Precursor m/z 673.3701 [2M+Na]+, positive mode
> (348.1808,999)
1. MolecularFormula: C18H23N5O
2. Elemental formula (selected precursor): C36H46N10NaO2+
3. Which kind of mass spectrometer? Bruker timsTOF Pro 2
4. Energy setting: 20 eV
5. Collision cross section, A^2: 249.4
